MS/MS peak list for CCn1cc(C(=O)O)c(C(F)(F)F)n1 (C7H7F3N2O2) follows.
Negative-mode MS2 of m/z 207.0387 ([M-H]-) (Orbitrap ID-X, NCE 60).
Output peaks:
[106.0032,100]
[68.9953,40] "CF3-"
[123.0360,32] "C6H4FN2-"
[92.9954,29]
[85.9969,25]
[135.0171,14] "C4H2F3N2-"
[163.0482,12] "C6H6F3N2-"
[75.0236,11]
[62.0032,11]
[134.0094,11] "C4HF3N2-"
[50.0032,11]
[87.0048,9]
